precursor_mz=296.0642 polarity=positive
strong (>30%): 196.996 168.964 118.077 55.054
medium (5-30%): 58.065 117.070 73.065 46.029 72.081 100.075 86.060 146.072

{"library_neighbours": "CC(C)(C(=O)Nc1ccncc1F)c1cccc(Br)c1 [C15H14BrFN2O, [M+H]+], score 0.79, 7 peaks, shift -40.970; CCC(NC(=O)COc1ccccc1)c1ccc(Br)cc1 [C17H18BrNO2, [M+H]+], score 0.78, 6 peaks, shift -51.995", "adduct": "[M+H]+", "formula": "C14H18BrNO", "fragments": "196.996 C9H10Br+, 118.077 C9H10+, 117.070 C9H9+, 100.075 C5H10NO+, 73.065 C4H9O+, 72.081 C4H10N+, 58.065 C3H8N+, 55.054 C4H7+", "groups": "benzene ring, aryl bromide", "smiles": "CC1(C)COC(C(C)(C)c2ccc(Br)cc2)=N1", "instrument": "Orbitrap ID-X", "collision_energy": "60% (normalized)"}
